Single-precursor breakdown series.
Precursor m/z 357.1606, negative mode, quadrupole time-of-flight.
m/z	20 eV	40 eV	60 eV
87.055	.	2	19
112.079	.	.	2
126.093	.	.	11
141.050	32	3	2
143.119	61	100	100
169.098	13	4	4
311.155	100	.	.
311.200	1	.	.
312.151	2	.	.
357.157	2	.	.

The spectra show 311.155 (C14H23N4O2S-) as the strongest signal at low energy, with 143.119 (C7H15N2O-) taking its place at high energy.
Selected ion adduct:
[M+HCOO]-
Predicted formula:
C14H24N4O2S
In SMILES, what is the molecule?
Cc1nc(C(C)NC(=O)NC(C)C(=O)NC(C)(C)C)cs1
